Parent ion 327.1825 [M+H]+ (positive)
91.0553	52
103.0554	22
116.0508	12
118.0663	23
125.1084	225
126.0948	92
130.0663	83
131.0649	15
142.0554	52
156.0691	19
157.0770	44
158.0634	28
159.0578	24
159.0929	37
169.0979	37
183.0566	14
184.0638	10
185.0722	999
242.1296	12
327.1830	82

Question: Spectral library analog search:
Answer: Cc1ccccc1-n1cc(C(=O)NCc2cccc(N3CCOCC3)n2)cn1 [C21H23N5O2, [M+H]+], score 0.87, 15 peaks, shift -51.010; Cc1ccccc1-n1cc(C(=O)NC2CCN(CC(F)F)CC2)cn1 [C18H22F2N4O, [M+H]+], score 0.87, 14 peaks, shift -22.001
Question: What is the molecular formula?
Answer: C18H22N4O2
Question: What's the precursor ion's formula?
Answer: C18H23N4O2+
Question: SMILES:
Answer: Cc1ccccc1-n1cc(C(=O)NC(C)CN2CCCC2=O)cn1
Question: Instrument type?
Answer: Bruker timsTOF Pro 2
Question: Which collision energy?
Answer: stepped 20/40/60 eV
Question: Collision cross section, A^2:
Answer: 185.8
